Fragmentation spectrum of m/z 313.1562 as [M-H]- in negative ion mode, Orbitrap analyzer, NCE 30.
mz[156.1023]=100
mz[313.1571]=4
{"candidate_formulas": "C11H28ClN4O2P (-1.2 ppm), C18H22N2O3 (+1.4 ppm), C15H26ClF3O (+3.3 ppm); 19 CHNOPSFCl formulas within 5 ppm", "formula": "C18H22N2O3", "fragments": "156.1023 C8H14NO2-", "rdbe": "9", "smiles": "Cc1[nH]c2ccccc2c1C(=O)N1CCCC(CCC(=O)O)C1"}
